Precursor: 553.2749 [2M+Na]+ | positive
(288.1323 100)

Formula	C13H19N3O3
Precursor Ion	C26H38N6NaO6+
Instrument	Bruker timsTOF Pro 2
Collision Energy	20 eV
Ccs	279.5
